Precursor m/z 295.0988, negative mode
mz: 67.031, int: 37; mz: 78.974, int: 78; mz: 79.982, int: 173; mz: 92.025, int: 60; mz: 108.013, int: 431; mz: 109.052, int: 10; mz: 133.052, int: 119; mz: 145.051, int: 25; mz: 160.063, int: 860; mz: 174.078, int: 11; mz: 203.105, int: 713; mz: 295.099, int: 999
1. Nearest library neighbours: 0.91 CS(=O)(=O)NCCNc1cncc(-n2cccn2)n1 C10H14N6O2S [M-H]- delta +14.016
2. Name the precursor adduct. [M-H]-
3. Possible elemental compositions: C9H10F2N10 (+0.9 ppm), C13H19F3O2S (+1.0 ppm), C11H16N6O2S (+1.8 ppm), C8H14F2N6O4 (+5.5 ppm), C10H18ClF5N2 (-6.0 ppm); 39 CHNOPSFCl formulas within 10 ppm
4. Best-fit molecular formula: C11H16N6O2S
5. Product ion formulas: 203.105 C9H11N6-; 160.063 C7H6N5-; 133.052 C6H5N4-; 108.013 C2H6NO2S-; 79.982 H2NO2S-
6. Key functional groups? sulfonamide; pyrazole
7. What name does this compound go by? N-(2-{[6-(1H-pyrazol-1-yl)pyrazin-2-yl]amino}ethyl)ethane-1-sulfonamide
8. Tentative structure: CCS(=O)(=O)NCCNc1cncc(-n2cccn2)n1
9. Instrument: Bruker timsTOF Pro 2
10. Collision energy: stepped 20/40/60 eV
11. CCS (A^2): 169.3
